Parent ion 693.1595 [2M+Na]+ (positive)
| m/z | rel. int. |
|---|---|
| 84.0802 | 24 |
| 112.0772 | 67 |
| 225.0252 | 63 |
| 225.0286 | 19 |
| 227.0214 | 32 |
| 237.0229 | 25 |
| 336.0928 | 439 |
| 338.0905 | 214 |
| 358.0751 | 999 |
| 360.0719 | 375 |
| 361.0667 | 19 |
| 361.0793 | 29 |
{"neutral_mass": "335.0859", "formula": "C16H18ClN3OS", "fragments": "358.0751 C16H18ClN3NaOS+, 225.0252 C10H10ClN2S+, 112.0772 C6H10NO+", "diagnostic_ions": "84.0802 = tetrahydropyridinium (piperidine type)", "smiles": "O=C(Nc1ncc(Cc2cccc(Cl)c2)s1)C1CCCNC1", "instrument": "Bruker timsTOF Pro 2", "collision_energy": "20/40/60 eV combined", "ccs": "255.3"}
